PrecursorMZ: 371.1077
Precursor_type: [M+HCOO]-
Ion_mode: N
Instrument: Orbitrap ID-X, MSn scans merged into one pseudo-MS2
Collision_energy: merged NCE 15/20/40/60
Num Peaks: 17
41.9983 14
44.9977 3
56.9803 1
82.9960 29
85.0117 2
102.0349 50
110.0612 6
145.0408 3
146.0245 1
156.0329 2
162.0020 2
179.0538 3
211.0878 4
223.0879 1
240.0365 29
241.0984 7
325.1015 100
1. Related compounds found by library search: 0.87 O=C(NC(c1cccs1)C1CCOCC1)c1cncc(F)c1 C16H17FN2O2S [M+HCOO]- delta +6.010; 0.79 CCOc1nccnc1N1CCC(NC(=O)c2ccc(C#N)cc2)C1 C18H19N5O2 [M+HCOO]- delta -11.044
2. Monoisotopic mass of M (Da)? 326.1089
3. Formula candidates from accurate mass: C14H21ClF2O4 (-0.4 ppm), C13H21F3N2S2 (-1.0 ppm), C18H18N2O2S (+1.8 ppm), C8H16F2N8O2S (+3.1 ppm), C23H15FO (-3.7 ppm); 31 CHNOPSFCl formulas within 5 ppm
4. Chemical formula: C18H18N2O2S
5. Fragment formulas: 325.1015 C18H17N2O2S-; 241.0984 C14H13N2O2-; 240.0365 C13H8N2OS-; 211.0878 C13H11N2O-; 110.0612 C6H8NO-; 102.0349 C7H4N-; 82.9960 C4H3S-; 41.9983 CNO-
6. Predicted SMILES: N#Cc1cccc(C(=O)NC(c2cccs2)C2CCOCC2)c1
